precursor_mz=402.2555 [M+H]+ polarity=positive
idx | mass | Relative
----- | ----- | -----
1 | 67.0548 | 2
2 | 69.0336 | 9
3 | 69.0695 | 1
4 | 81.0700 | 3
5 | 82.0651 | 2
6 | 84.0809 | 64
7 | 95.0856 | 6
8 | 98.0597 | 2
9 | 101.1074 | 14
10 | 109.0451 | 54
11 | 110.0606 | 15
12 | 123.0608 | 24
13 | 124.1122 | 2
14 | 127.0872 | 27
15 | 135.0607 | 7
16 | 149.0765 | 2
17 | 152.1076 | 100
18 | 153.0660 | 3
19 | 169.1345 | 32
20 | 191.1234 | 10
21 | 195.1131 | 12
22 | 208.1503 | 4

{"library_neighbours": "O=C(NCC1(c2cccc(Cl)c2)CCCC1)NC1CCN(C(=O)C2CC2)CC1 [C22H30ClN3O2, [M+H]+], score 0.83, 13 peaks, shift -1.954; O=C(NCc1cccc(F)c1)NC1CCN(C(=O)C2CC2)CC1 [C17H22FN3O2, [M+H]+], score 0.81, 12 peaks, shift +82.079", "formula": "C23H32FN3O2", "fragments": "169.1345 C9H17N2O+, 152.1076 C9H14NO+, 127.0872 C6H11N2O+, 123.0608 C8H8F+, 110.0606 C6H8NO+, 109.0451 C7H6F+, 101.1074 C5H13N2+, 84.0809 C5H10N+", "name": "1-(1-cyclopropanecarbonylpiperidin-4-yl)-3-{[1-(3-fluorophenyl)cyclohexyl]methyl}urea", "smiles": "O=C(NCC1(c2cccc(F)c2)CCCCC1)NC1CCN(C(=O)C2CC2)CC1", "instrument": "Bruker timsTOF Pro 2", "collision_energy": "40 eV", "ccs": "194.1"}
